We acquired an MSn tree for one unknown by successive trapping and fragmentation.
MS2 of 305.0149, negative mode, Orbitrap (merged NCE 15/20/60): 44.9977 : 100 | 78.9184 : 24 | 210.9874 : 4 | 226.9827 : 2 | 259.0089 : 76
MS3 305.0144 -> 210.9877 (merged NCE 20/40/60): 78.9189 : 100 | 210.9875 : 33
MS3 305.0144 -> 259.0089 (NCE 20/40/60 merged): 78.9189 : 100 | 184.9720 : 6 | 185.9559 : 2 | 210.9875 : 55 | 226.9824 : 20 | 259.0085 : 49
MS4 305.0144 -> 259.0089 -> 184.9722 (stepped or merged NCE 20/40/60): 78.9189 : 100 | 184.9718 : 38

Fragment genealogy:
C10H14BrN2O4- -(C2H6O4)-> C8H8BrN2-
C10H14BrN2O4- -(CH2O2)-> C9H12BrN2O2- -(C3H6O2)-> C6H6BrN2-
Selected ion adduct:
[M+HCOO]-
What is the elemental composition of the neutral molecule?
C9H13BrN2O2
Q: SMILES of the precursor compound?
Cc1nc(NC(CO)CO)ccc1Br
Name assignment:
2-[(5-bromo-6-methylpyridin-2-yl)amino]propane-1,3-diol
